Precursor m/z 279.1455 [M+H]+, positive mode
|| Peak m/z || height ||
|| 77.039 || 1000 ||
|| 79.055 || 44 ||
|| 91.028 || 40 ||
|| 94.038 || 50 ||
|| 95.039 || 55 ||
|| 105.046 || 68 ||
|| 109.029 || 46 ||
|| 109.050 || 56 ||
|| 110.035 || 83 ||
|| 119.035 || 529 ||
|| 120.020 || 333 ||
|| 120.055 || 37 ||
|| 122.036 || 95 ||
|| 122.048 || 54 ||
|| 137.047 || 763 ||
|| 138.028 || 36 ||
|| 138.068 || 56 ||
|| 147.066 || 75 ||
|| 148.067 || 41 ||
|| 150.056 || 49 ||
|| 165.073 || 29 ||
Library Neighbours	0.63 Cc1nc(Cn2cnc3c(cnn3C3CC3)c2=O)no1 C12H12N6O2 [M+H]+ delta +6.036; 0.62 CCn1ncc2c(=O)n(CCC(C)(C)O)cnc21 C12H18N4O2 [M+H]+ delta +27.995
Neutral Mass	278.1379
Formula	C13H18N4O3
Smiles	CCn1ncc2c(=O)n(CC(O)C3(O)CCC3)cnc21
Instrument	Bruker timsTOF Pro 2
Collision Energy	60 eV
Ccs	161.8
